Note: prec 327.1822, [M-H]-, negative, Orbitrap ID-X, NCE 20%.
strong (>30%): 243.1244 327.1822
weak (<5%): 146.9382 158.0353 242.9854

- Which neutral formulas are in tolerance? C18H32OS2 (+0.1 ppm), C18H24N4O2 (-1.4 ppm), C13H24F4N4O (+2.6 ppm); 17 CHNOPSFCl formulas within 5 ppm
- What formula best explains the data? C18H24N4O2
- Note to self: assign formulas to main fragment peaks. 243.1244 C13H15N4O-; 158.0353 C8H4N3O-
- Any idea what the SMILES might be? CCC(C)C(=O)N1CCCC(C(=O)NCc2ccnc(C#N)c2)C1
